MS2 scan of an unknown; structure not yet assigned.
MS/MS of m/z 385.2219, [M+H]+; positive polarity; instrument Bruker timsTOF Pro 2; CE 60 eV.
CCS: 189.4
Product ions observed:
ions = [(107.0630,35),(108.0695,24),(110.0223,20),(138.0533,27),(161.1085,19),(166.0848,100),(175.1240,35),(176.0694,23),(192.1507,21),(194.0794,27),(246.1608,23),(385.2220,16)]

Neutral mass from [M+H]+: 385.2219 - 1.0073 = 384.2146 Da.
Mass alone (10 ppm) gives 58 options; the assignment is C19H27F3N4O, error +2.4 ppm, RDBE 7.
Assign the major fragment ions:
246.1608 C14H20N3O+, loss of C5H8F3N
194.0794 C8H11F3NO+, loss of C11H17N3
176.0694 C8H9F3N+, loss of C11H19N3O
166.0848 C7H11F3N+, loss of C12H17N3O
138.0533 C5H7F3N+, loss of C14H21N3O
110.0223 C3H3F3N+, loss of C16H25N3O
Matched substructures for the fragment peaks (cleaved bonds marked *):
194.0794 *C(=O)C1CCN(CC(F)(F)F)CC1
166.0848 *C1CCN(CC(F)(F)F)CC1
Which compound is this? N-{[1-(pyridin-4-yl)piperidin-4-yl]methyl}-1-(2,2,2-trifluoroethyl)piperidine-4-carboxamide, C19H27F3N4O, SMILES O=C(NCC1CCN(c2ccncc2)CC1)C1CCN(CC(F)(F)F)CC1.
